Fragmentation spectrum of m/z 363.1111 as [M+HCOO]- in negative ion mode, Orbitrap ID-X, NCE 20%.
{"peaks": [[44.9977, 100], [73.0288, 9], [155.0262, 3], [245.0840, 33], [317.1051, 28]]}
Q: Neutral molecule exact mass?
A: 318.1135
Q: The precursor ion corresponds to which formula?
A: C18H20ClN2O4-
Q: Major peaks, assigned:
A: 317.1051 C17H18ClN2O2-; 245.0840 C14H14ClN2-; 73.0288 C3H5O2-
Q: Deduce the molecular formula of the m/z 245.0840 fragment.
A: C14H14ClN2-
Q: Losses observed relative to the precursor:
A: CH2O2 (formic acid from the adduct) to 317.1051
Q: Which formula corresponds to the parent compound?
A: C17H19ClN2O2
Q: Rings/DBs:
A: 9
Q: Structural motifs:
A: amide; benzene ring; pyridine; aryl chloride
Q: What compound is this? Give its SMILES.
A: Cc1cc(OC(C)C(=O)NCc2cccnc2)cc(C)c1Cl
Q: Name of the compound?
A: 2-(4-chloro-3,5-dimethylphenoxy)-N-(pyridin-3-ylmethyl)propanamide
